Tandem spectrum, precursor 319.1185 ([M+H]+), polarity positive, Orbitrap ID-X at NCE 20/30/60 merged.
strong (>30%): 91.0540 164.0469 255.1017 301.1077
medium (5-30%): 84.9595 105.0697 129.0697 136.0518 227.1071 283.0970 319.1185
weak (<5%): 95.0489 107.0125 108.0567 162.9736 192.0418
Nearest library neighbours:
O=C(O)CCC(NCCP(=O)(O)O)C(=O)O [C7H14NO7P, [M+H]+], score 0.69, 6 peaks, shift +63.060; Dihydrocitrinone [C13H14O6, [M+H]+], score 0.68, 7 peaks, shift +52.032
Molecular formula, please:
C17H18O6
Structure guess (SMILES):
O=c1cc(CCc2ccccc2)oc2c1C(O)C(O)C(O)C2O
Name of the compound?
Agarotetrol
Occurs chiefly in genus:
Aquilaria
